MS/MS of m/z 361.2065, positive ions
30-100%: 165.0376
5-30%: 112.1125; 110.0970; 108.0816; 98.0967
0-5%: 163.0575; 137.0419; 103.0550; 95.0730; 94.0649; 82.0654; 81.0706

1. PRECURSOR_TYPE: [M+H]+
2. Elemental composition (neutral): C19H28N4OS
3. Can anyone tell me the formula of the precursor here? C19H29N4OS+
4. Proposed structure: CN1CCCC(CN(C)Cc2nnc(-c3cc4c(s3)CCCC4)o2)C1
5. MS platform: Bruker timsTOF Pro 2
6. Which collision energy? 60 eV
7. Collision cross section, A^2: 194.8
